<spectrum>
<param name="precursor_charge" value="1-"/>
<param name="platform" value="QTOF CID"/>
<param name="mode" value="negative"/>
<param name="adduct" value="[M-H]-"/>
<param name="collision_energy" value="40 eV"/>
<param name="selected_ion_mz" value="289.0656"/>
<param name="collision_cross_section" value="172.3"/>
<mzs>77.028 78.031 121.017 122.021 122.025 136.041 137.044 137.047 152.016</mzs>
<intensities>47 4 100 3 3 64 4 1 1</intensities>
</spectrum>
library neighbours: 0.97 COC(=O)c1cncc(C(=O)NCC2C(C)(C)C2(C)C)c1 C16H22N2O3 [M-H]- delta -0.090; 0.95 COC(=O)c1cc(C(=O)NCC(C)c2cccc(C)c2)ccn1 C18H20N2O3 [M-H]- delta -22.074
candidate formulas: C14H14N2O3S (+1.3 ppm), C9H9F3N6O2 (-3.6 ppm), C11H12F6O2 (-4.4 ppm), C11H12F2N2O5 (+5.0 ppm); 56 CHNOPSFCl formulas within 10 ppm
formula: C14H14N2O3S
groups: ester; amide; methoxy; pyridine; thiophene
smiles: COC(=O)c1cncc(C(=O)NCCc2ccsc2)c1
